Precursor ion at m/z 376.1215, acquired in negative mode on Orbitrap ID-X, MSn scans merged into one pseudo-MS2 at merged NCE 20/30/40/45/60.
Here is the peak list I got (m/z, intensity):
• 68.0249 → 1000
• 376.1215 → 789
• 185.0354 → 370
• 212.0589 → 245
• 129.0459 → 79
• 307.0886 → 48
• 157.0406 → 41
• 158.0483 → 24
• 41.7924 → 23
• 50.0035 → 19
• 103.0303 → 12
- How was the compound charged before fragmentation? [M-H]-
- Mass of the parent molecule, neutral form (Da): 377.1288
- Annotated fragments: 307.0886 C18H12FN2O2-, 185.0354 C10H5N2O2-, 157.0406 C9H5N2O-, 129.0459 C8H5N2-, 68.0249 C2H2N3-
- Give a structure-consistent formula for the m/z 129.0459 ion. C8H5N2-
- Neutral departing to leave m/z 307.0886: C2H3N3
- Which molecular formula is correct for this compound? C20H16FN5O2
- How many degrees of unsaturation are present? 15
- Structural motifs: amide; benzene ring; pyridine; aryl fluoride
- Best-matching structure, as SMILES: O=C(CCn1ccnn1)Nc1ccc(Oc2ccc(F)cc2)c2ccncc12
